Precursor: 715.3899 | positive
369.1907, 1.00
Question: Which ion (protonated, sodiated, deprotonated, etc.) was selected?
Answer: [2M+Na]+
Question: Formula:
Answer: C18H26N4O3
Question: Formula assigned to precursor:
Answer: C36H52N8NaO6+
Question: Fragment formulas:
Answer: 369.1907 C18H26N4NaO3+
Question: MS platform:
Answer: Bruker timsTOF Pro 2
Question: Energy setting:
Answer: 40 eV
Question: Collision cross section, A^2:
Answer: 272.1
